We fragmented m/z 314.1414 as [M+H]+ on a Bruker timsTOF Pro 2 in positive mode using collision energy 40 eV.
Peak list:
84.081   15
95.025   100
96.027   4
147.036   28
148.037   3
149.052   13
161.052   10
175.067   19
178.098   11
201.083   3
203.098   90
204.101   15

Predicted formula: C16H16FN5O
Suggested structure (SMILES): N#Cc1ccc(N2CCCC(NC(=O)c3cn[nH]c3)C2)c(F)c1
